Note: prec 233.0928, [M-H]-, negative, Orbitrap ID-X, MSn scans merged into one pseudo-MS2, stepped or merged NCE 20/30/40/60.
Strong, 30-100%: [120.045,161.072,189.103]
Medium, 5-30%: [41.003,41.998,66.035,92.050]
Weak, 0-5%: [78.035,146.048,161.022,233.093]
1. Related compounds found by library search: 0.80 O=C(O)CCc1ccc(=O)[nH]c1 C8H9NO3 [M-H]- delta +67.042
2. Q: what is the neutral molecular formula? C12H14N2O3
3. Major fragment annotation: 189.103 C11H13N2O-, 161.072 C9H9N2O-, 92.050 C6H6N-, 66.035 C4H4N-, 41.998 CNO-
4. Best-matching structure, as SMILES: c1ccc(C(=O)NC2(C)CCC2)nc1C(=O)O
